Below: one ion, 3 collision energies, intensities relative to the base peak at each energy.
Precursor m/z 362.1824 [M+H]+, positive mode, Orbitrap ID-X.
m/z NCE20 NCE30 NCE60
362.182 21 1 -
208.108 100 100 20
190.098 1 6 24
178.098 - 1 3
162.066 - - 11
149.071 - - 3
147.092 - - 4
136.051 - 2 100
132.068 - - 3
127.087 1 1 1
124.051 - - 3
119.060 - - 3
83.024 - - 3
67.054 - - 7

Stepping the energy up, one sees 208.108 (C10H14N3O2+) lose its lead to 136.051 (C6H6N3O+).
For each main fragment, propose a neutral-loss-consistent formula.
208.108 C10H14N3O2+; 190.098 C10H12N3O+; 162.066 C8H8N3O+; 136.051 C6H6N3O+
What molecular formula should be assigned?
C17H23N5O4
Deduced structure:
CC(C)c1cc(NC(=O)C(=O)Nc2cc(C3CCCOC3)nn2C)no1
